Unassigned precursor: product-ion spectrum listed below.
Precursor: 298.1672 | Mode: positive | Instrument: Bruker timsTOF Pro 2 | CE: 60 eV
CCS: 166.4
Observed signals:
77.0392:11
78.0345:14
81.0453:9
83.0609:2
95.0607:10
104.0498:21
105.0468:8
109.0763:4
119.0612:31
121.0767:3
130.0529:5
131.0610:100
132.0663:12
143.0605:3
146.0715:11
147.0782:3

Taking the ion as [M+H]+, the neutral mass is 298.1672 - 1.0073 = 297.1599 Da.
With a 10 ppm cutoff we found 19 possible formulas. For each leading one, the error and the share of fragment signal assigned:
C13H20FN5O2 -0.6 ppm, 93%
C14H24N3O2P -2.3 ppm, 93%
C16H19N5O +3.2 ppm, 91%
C13H23N5OS -8.1 ppm, 89%
Equal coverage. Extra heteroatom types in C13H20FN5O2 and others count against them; C16H19N5O stands (+3.2 ppm, RDBE 10).
Can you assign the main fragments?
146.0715 C8H8N3+, loss of C8H12N2O
131.0610 C8H7N2+, loss of C8H13N3O
119.0612 C7H7N2+, loss of C9H13N3O
104.0498 C7H6N+, loss of C9H14N4O
78.0345 C5H4N+, loss of C11H16N4O
Which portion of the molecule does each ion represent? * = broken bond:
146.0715 *NCc1cccc2nccn12
131.0610 *Cc1cccc2nccn12
119.0612 *c1cccc2nccn12
Output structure Cn1ccnc1C1OCCC1NCc1cccc2nccn12, formula C16H19N5O.
